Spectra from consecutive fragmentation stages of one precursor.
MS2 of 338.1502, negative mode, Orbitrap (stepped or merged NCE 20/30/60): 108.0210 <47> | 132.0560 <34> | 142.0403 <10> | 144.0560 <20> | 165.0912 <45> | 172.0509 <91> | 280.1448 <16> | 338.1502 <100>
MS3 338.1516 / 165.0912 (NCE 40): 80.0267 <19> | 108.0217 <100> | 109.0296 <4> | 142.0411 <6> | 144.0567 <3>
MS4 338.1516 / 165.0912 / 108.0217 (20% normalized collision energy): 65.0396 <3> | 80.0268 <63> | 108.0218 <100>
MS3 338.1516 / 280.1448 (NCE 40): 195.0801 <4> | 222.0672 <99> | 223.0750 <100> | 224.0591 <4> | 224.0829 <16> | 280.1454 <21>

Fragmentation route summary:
C19H20N3O3-, minus C9H7N3O gives C10H13O2-, minus C4H9 gives C6H4O2-
C19H20N3O3-, minus C2H2O2 gives C17H18N3O-
What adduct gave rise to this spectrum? [M-H]-. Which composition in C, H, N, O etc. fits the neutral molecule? C19H21N3O3. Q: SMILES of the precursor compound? CCCCOc1cccc(OCC(=O)Nc2nc3ccccc3[nH]2)c1.
